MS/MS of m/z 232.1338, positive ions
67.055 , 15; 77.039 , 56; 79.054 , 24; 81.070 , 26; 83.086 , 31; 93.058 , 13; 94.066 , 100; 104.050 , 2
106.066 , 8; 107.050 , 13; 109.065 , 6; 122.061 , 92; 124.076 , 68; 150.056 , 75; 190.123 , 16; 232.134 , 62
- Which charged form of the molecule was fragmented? [M+H-H2O]+
- Suggest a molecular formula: C14H19NO3
- Structure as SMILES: Cc1cccc(NC(=O)CC2(O)CCCC2)c1O
- Which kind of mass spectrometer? Bruker timsTOF Pro 2
- CE: stepped 20/40/60 eV
- CCS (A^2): 153.1
